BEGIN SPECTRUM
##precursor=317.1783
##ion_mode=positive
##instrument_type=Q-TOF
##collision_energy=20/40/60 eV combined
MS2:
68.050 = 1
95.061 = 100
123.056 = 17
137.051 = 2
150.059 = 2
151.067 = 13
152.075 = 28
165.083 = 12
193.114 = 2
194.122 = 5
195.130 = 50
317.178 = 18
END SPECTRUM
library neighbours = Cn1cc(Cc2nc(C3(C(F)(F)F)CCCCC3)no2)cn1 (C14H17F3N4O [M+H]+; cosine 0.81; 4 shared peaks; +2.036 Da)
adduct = [M+H]+
candidate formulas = C17H21FN4O (+3.4 ppm), C14H25FN4OS (-7.2 ppm), C16H29ClN2S (-9.4 ppm); 24 CHNOPSFCl formulas within 10 ppm
formula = C17H21FN4O
name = 1-(7-fluoro-4-propyl-1,2,3,4-tetrahydroquinoxalin-1-yl)-2-(1-methyl-1H-pyrazol-3-yl)ethan-1-one
smiles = CCCN1CCN(C(=O)Cc2ccn(C)n2)c2cc(F)ccc21
